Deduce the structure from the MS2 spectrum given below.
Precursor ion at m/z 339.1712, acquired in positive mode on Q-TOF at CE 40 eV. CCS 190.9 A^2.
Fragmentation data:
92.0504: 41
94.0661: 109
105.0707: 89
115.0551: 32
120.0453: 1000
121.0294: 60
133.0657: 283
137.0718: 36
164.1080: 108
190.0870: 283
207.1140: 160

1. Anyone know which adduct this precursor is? [M+H]+
2. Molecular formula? C20H22N2O3
3. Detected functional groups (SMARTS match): amide; alcohol; benzene ring
4. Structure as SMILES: CC(C)C(=O)Nc1ccc(C(=O)NC2c3ccccc3CC2O)cc1
